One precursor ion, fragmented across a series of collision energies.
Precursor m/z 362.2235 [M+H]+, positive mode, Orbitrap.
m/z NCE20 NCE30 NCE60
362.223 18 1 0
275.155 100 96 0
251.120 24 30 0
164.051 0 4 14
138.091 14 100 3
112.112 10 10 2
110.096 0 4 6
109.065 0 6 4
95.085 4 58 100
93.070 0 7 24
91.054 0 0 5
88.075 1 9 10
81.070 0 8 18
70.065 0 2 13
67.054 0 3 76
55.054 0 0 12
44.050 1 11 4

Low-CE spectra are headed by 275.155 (C16H20FN2O+); high-CE spectra are headed by 95.085 (C7H11+).
Identify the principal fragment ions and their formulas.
275.155 C16H20FN2O+; 251.120 C13H16FN2O2+; 164.051 C9H7FNO+; 138.091 C8H12NO+; 112.112 C7H14N+; 95.085 C7H11+; 93.070 C7H9+; 88.075 C4H10NO+
Suggest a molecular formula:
C20H28FN3O2
Structural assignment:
O=C(NCC(c1ccccc1F)N1CCOCC1)N1CCC(C2CC2)C1
Proper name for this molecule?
3-cyclopropyl-N-[2-(2-fluorophenyl)-2-(morpholin-4-yl)ethyl]pyrrolidine-1-carboxamide
